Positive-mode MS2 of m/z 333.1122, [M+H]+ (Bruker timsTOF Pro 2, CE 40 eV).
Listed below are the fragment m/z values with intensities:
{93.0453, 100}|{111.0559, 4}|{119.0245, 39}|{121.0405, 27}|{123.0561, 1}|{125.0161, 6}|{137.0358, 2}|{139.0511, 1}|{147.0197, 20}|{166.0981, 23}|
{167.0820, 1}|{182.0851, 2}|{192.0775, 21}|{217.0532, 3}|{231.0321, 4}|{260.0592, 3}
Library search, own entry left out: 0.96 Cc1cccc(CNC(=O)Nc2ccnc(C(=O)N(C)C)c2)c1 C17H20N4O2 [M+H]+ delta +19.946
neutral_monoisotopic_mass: 332.1040
Which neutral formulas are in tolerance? C13H18ClFN4O3 (-0.7 ppm), C16H17ClN4O2 (+2.8 ppm), C14H18F6S (+4.8 ppm), C9H22ClFN6S2 (+8.8 ppm); 82 CHNOPSFCl formulas within 10 ppm
Provide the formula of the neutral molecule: C16H17ClN4O2
PRECURSOR_FORMULA: C16H18ClN4O2+
Identify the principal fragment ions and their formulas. 192.0775 C9H10N3O2+, 166.0981 C8H12N3O+, 121.0405 C6H5N2O+, 119.0245 C6H3N2O+, 93.0453 C5H5N2+
What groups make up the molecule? amide; urea; benzene ring; pyridine; aryl chloride
Structure, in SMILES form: CN(C)C(=O)c1cc(NC(=O)NCc2cccc(Cl)c2)ccn1
